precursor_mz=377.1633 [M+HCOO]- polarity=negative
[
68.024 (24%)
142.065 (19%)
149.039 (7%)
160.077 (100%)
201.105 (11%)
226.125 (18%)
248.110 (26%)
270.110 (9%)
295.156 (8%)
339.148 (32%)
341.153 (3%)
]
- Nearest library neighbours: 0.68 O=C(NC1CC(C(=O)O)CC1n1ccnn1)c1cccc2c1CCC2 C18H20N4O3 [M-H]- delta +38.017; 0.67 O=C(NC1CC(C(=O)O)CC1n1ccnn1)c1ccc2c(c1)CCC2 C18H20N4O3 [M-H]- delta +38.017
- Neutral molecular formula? C17H21FN4O2
- Fragment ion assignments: 295.156 C17H19N4O-; 248.110 C14H15FNO2-; 160.077 C10H10NO-; 142.065 C10H8N-; 68.024 C2H2N3-
- Neutral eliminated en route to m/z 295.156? CH3FO3
- Give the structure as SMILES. O=C(CCc1ccc(F)cc1)N1CCCC(O)(Cn2ccnn2)C1
- Compound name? 3-(4-fluorophenyl)-1-{3-hydroxy-3-[(1H-1,2,3-triazol-1-yl)methyl]piperidin-1-yl}propan-1-one
- Instrument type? Bruker timsTOF Pro 2
- CE: 40 eV
- CCS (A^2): 184.9
